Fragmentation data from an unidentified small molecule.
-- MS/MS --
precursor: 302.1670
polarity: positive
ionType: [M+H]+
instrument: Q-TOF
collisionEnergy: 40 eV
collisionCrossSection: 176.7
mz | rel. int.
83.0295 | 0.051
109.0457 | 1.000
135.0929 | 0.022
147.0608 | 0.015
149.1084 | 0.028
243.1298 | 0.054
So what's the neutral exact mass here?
301.1590
Can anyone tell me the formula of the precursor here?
C17H21FN3O+
Fragment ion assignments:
243.1298 C15H16FN2+; 109.0457 C7H6F+
Write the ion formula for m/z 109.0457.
C7H6F+
The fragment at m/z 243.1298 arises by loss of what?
C2H5NO
Is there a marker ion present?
109.0457 = fluorobenzyl
Provide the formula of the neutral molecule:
C17H20FN3O
Ring/double-bond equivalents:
9
Notes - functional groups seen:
lactam; benzene ring; pyrazole; aryl fluoride
Enter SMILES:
Cc1nn(Cc2cccc(F)c2)c(C)c1C1CCCC(=O)N1
